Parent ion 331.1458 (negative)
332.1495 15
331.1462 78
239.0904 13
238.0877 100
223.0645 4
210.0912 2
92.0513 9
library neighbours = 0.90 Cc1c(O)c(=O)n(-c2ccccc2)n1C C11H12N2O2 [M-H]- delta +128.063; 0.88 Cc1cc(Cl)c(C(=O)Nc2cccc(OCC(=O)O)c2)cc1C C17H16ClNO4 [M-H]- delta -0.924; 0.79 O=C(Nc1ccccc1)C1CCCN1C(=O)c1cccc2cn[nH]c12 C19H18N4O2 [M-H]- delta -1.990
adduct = [M-H]-
candidate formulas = C15H25ClF4O (+0.2 ppm), C21H20N2O2 (+1.8 ppm), C11H27ClFN4O2P (-4.0 ppm), C18H24N2O2S (-8.3 ppm), C18H21F5 (-9.8 ppm); 51 CHNOPSFCl formulas within 10 ppm
formula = C21H20N2O2
smiles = O=C(Nc1ccccc1)c1ccccc1NCc1cccc(OC)c1
instrument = Bruker timsTOF Pro 2
collision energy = 20 eV
ccs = 179.8
